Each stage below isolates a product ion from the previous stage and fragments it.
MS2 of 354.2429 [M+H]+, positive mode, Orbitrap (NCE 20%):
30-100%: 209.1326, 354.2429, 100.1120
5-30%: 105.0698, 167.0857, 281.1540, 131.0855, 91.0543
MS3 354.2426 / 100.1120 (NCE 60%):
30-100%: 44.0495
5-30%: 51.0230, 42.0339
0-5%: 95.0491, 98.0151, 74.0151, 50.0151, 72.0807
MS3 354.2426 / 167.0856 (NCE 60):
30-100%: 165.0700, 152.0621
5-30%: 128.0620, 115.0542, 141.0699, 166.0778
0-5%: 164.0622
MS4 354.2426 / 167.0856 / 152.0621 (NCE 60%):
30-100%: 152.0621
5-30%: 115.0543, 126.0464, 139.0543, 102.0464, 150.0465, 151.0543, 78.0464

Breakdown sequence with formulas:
C23H32NO2+, minus C17H18O2 gives C6H14N+
C23H32NO2+, minus C10H21NO2 gives C13H11+, minus CH3 gives C12H8+
What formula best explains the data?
C23H31NO2
How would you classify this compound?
Benzenoids > Benzene and substituted derivatives > Diphenylmethanes
Compound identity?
proadifen
Can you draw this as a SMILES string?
CCCC(C(=O)OCCN(CC)CC)(c1ccccc1)c1ccccc1
